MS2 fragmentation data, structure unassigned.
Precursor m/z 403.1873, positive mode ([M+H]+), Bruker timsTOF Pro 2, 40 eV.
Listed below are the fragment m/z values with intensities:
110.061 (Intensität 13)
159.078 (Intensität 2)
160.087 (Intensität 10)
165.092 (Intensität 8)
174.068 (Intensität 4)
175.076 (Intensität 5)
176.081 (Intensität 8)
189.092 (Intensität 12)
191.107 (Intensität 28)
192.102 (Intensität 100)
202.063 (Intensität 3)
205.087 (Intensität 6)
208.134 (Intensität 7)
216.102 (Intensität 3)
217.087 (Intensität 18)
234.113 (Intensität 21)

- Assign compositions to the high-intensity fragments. 234.113 C13H16NO3+, 217.087 C13H13O3+, 192.102 C11H14NO2+, 191.107 C12H15O2+, 189.092 C12H13O2+, 165.092 C10H13O2+, 160.087 C11H12O+, 110.061 C6H8NO+
- what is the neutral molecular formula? C21H26N2O6
- How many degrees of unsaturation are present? 10
- Give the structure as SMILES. COc1cc2c(cc1OC)C(CC(=O)O)N(C(=O)CCc1c(C)noc1C)CC2
